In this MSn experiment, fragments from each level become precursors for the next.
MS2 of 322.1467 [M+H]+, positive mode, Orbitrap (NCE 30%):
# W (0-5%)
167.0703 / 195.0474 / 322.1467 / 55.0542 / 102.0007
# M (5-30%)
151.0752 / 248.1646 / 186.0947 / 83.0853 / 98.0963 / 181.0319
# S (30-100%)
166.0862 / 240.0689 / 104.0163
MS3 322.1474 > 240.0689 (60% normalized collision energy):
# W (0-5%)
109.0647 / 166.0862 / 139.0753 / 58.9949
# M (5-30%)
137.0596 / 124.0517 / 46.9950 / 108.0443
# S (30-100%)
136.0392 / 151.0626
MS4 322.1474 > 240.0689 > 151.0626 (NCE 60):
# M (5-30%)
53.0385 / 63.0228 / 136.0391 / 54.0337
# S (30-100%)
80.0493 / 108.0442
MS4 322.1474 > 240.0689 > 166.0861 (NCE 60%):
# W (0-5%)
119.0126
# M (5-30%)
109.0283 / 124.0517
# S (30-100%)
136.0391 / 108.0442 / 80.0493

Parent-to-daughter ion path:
C17H24NO3S+ -(C6H10)-> C11H14NO3S+ -(C2H2OS)-> C9H12NO2+
Top-ranked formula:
C17H23NO3S
Identify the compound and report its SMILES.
COc1ccc(OC)c(C2SCC(=O)N2C2CCCCC2)c1
